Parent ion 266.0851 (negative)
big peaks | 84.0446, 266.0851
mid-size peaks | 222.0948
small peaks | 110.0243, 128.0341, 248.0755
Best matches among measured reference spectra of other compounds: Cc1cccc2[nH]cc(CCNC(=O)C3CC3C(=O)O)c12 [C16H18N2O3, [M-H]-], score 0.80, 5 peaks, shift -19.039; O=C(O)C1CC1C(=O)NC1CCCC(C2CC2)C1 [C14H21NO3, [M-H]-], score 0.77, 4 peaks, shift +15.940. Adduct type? [M-H]-. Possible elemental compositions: C7H18N5O2PS (+1.8 ppm), C13H17NO3S (-2.0 ppm), C10H15F2NO5 (+2.0 ppm), C11H16F3NOS (+7.1 ppm), C8H15ClFN5O2 (+9.5 ppm); 18 CHNOPSFCl formulas within 10 ppm. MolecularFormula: C13H17NO3S. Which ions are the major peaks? 222.0948 C12H16NOS-, 84.0446 C4H6NO-. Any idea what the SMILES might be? Cc1cc(C(C)NC(=O)C2CC2C(=O)O)c(C)s1. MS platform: Bruker timsTOF Pro 2. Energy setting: 20/40/60 eV combined. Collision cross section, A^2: 177.2.
